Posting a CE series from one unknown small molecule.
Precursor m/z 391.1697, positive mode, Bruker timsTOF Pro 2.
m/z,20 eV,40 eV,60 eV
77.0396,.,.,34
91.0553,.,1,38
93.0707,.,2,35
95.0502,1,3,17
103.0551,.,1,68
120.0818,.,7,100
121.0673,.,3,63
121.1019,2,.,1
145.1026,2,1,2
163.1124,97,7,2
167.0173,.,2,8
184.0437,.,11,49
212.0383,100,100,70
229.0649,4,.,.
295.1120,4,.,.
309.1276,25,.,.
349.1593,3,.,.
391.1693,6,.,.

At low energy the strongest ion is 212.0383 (C9H10NO3S+), but at high energy 120.0818 (C8H10N+) outgrows it.
What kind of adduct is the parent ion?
[M+H]+
Key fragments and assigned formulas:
309.1276 C15H21N2O3S+, 212.0383 C9H10NO3S+, 184.0437 C8H10NO2S+, 163.1124 C11H15O+, 120.0818 C8H10N+, 103.0551 C8H7+, 95.0502 C6H7O+, 93.0707 C7H9+
Predicted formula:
C20H26N2O4S
Propose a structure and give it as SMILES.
C1CCCCN(C(=O)c2cc(S(N)(=O)=O)cc(C)c2C)C1c1ccc(C)o1
Library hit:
3,4-dimethyl-5-[2-(5-methylfuran-2-yl)azepane-1-carbonyl]benzene-1-sulfonamide
